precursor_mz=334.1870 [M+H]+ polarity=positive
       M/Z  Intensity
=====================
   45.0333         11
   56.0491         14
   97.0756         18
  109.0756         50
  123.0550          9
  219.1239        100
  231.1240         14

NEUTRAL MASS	333.1801
FORMULA	C16H23N5O3
PRECURSOR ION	C16H24N5O3+
FRAGMENTS	231.1240 C12H15N4O+; 219.1239 C11H15N4O+; 109.0756 C6H9N2+; 97.0756 C5H9N2+; 56.0491 C3H6N+
SMILES	c1(CC)cc(=O)n(CC(=O)NCCOC)c(-n2nc(C)cc2C)n1
INSTRUMENT	Orbitrap ID-X
COLLISION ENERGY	NCE 45
